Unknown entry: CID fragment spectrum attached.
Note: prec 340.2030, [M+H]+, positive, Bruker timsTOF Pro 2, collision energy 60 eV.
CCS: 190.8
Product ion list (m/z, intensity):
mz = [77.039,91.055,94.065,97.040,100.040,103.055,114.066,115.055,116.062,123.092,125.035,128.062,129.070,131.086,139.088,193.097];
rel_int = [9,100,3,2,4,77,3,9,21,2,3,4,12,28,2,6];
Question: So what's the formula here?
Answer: C20H25N3O2
Question: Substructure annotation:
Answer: amide, benzene ring
Question: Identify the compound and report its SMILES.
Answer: C1CCC1(NC(=O)CCc1nnc(C2CCCC2)o1)c1ccccc1
